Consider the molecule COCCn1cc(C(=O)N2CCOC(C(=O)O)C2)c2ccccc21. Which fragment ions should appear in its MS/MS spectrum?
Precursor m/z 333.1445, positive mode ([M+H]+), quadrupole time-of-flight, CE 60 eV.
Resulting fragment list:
strong (>30%): 144.045 [C9H6NO+] 202.087 [C12H12NO2+] 116.049 [C8H6N+]
medium (5-30%): 86.061 [C4H8NO+] 115.054 [C9H7+] 170.061 [C11H8NO+] 130.066 [C9H8N+] 129.057 [C9H7N+] 158.060 [C10H8NO+]
weak (<5%): 84.044 [C4H6NO+] 103.055 142.067 [C10H8N+]
Ion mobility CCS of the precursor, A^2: 175.0
